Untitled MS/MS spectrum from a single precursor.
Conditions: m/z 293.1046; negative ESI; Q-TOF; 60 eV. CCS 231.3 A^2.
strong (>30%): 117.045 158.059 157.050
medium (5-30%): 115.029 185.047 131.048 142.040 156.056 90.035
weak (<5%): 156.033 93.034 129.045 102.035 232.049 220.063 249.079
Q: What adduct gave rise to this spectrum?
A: [M-H]-
Q: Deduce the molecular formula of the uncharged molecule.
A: C16H14N4O2
Q: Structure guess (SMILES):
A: COc1ccccc1C(=O)Nc1ccccc1-c1nnc[nH]1
Q: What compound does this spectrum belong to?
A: 2-methoxy-N-[2-(4H-1,2,4-triazol-3-yl)phenyl]benzamide
